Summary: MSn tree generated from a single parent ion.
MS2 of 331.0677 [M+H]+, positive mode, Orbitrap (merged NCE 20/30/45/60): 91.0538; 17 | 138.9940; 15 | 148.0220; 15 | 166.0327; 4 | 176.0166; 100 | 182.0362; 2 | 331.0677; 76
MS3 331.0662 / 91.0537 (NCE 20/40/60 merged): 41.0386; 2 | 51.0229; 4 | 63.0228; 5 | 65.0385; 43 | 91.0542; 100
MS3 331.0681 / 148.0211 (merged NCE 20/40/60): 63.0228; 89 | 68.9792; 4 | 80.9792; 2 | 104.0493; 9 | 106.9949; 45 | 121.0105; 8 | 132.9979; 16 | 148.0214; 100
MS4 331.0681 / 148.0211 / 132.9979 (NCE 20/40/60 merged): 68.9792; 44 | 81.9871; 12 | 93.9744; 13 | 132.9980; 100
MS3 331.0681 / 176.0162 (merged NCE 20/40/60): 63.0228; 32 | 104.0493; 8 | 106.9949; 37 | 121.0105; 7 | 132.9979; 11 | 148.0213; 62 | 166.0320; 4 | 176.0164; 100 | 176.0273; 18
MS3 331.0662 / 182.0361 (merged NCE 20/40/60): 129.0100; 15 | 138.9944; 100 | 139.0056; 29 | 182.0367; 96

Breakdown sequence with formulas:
C15H15N4OS2+, minus C7H9N3OS gives C8H6NS+, minus CH3 gives C7H3NS+
C15H15N4OS2+, minus C6H9N3S gives C9H6NOS+
Formula: C15H14N4OS2
Smiles: c1(NC(=O)c2ccc3nc(C)sc3c2)c2c(nn1C)CSC2
